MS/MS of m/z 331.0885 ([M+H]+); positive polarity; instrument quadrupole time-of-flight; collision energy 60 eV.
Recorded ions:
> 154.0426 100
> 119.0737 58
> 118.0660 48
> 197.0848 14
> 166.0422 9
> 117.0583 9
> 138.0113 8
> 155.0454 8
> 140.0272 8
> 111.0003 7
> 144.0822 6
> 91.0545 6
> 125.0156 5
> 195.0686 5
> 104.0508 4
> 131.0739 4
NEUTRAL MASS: 330.0805
FRAGMENTS: 154.0426 C8H9ClN+, 119.0737 C8H9N+, 118.0660 C8H8N+
FORMULA: C14H19ClN2O3S
NAME: 1-[4-(3-chlorophenyl)piperazin-1-yl]-3-methanesulfonylpropan-1-one
SMILES: CS(=O)(=O)CCC(=O)N1CCN(c2cccc(Cl)c2)CC1
